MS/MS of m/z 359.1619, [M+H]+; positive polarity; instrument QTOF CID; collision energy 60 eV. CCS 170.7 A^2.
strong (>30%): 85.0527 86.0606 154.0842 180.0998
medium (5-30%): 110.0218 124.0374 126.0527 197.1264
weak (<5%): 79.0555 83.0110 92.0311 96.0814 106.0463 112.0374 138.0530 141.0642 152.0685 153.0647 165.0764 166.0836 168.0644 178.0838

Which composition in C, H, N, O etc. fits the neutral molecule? C14H25F3N2O3S
What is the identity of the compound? 1-[2,2-dimethyl-4-(2,2,2-trifluoroethyl)piperazin-1-yl]-2-(2-methylpropane-2-sulfonyl)ethan-1-one
Structure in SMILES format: CC1(C)CN(CC(F)(F)F)CCN1C(=O)CS(=O)(=O)C(C)(C)C
